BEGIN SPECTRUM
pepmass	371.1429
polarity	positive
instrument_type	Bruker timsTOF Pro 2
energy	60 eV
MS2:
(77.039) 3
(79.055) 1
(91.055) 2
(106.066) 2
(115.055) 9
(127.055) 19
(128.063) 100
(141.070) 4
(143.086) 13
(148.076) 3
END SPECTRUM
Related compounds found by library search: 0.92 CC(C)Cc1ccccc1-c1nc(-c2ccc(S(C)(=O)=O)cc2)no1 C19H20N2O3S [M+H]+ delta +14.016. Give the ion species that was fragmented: [M+H]+. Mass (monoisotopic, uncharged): 370.1351. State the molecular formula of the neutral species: C20H22N2O3S. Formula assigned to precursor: C20H23N2O3S+. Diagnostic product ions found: 91.055 = benzyl/tropylium, 77.039 = phenyl. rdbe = 11. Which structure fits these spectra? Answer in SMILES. CC(=O)Nc1cc(S(=O)(=O)N2CC3CCC2c2ccccc23)ccc1C.
